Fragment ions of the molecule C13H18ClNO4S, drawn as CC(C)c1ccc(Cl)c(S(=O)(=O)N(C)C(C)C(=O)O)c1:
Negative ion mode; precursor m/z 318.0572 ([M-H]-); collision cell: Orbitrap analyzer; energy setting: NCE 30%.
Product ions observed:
64.9698: 5 HO2S-; 98.9310: 10; 153.0480: 4 C9H10Cl-; 217.0096: 100 C9H10ClO2S-; 246.0364: 43 C10H13ClNO2S-
